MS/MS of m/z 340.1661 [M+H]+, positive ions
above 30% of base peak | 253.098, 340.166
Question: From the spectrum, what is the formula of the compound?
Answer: C19H21N3O3
Question: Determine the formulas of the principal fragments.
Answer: 253.098 C15H13N2O2+
Question: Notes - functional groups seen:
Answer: amide, benzene ring, pyridine, morpholine
Question: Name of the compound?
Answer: 4-methyl-N-[2-methyl-5-(morpholine-4-carbonyl)phenyl]pyridine-3-carboxamide
Question: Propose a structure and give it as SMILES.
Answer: Cc1ccc(C(=O)N2CCOCC2)cc1NC(=O)c1cnccc1C
Question: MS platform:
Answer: Bruker timsTOF Pro 2
Question: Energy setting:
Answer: 20 eV
Question: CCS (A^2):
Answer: 180.8
